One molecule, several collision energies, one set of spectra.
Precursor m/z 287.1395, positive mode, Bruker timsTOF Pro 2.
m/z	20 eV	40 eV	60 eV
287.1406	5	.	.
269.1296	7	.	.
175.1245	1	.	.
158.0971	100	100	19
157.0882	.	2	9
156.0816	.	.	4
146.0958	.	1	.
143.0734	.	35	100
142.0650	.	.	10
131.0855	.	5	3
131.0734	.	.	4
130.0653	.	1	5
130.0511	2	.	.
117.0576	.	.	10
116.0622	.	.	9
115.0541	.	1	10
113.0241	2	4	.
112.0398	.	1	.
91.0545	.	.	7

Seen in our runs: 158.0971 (C11H12N+) tops the low-energy scan, 143.0734 (C10H9N+) tops the high-energy scan.
Adduct:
[M+H]+
MS2 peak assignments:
158.0971 C11H12N+, 143.0734 C10H9N+, 117.0576 C8H7N+, 115.0541 C9H7+
From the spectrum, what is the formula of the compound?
C16H18N2O3
Q: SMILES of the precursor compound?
Cc1cccc2[nH]cc(CCNC(=O)C3CC3C(=O)O)c12
What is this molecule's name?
2-{[2-(4-methyl-1H-indol-3-yl)ethyl]carbamoyl}cyclopropane-1-carboxylic acid
